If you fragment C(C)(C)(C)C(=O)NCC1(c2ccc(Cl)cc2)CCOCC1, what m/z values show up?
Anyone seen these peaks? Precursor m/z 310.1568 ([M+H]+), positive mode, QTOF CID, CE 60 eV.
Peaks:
125.016;1.00
128.063;0.30
129.070;0.22
141.071;0.20
127.056;0.19
89.038;0.16
115.055;0.11
130.080;0.07
103.055;0.06
99.000;0.06
77.039;0.04
90.048;0.04
102.092;0.04
144.095;0.03
84.081;0.03
Collision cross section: 174.0
